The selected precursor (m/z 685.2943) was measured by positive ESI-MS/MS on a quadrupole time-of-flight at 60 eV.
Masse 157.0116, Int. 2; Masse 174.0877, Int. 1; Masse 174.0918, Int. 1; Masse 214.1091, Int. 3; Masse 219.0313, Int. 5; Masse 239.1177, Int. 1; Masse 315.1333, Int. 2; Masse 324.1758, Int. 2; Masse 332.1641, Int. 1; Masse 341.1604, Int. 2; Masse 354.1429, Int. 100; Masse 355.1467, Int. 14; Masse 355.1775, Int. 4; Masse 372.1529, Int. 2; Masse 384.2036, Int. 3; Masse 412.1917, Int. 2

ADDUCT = [2M+Na]+
FORMULA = C17H21N3O4
FRAGMENTS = 354.1429 C17H21N3NaO4+
GROUPS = amide; benzene ring
SMILES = CCC1CC(CC(=O)Nc2ccc3oc(C(N)=O)nc3c2)CCO1
